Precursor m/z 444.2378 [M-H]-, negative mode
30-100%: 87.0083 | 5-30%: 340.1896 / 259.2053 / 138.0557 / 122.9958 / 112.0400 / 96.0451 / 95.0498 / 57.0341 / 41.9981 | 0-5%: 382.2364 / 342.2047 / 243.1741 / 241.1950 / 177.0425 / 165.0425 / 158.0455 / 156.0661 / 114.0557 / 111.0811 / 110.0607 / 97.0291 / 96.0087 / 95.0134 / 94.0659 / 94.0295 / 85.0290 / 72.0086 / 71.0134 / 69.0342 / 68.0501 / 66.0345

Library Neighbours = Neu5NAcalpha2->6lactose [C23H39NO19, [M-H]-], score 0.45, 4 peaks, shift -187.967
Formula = C25H35NO6
Diagnostic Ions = 41.9981 = cyanate
Smiles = CC=C(C)C1C=CC2CC(C)CC(C)C2C1C(O)=C1C(=O)NC(CC(C)(O)C(=O)O)C1=O
Main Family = Chaetomiaceae
Instrument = Orbitrap ID-X
Collision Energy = NCE 60%
